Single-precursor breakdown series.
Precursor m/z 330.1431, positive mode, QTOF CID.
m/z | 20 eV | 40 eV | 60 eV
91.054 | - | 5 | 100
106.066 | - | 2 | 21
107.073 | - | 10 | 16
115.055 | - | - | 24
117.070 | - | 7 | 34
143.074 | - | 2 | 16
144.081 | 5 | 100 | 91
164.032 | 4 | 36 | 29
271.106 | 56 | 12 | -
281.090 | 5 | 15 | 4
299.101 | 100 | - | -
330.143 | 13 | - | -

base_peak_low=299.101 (C14H14F3N2O2+); base_peak_high=91.054 (C7H7+)
1. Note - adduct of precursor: [M+H]+
2. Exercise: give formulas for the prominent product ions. 299.101 C14H14F3N2O2+; 281.090 C14H12F3N2O+; 271.106 C13H14F3N2O+; 164.032 C6H5F3NO+; 117.070 C9H9+; 115.055 C9H7+; 107.073 C7H9N+; 106.066 C7H8N+
3. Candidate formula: C15H18F3N3O2
4. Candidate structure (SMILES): CNC(=O)c1cc(C)ccc1NC1CCN(CC(F)(F)F)C1=O
5. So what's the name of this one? N,5-dimethyl-2-{[2-oxo-1-(2,2,2-trifluoroethyl)pyrrolidin-3-yl]amino}benzamide
